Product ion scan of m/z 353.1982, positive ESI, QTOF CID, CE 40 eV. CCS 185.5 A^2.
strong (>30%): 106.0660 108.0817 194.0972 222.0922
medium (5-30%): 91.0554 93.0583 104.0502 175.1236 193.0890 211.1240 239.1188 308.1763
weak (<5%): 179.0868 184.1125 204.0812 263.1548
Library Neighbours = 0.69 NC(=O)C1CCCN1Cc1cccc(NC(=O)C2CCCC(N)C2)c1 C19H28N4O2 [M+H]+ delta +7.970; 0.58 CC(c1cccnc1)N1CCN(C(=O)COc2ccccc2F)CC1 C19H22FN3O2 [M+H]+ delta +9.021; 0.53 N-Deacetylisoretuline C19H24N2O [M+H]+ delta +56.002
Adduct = [M+H]+
Candidate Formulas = C20H24N4O2 (+2.8 ppm), C16H32O6S (-2.9 ppm), C17H28ClF3N2 (+4.6 ppm), C14H29ClN4O4 (+9.1 ppm), C18H23F3N4 (+9.8 ppm); 39 CHNOPSFCl formulas within 10 ppm
Formula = C20H24N4O2
Fragments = 308.1763 C19H22N3O+; 239.1188 C15H15N2O+; 222.0922 C15H12NO+; 211.1240 C14H15N2+; 194.0972 C14H12N+; 108.0817 C7H10N+; 106.0660 C7H8N+; 104.0502 C7H6N+
Diagnostic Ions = 91.0554 = benzyl/tropylium
Smiles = NC(=O)C1CCCN1Cc1cccc(NC(=O)C(N)c2ccccc2)c1
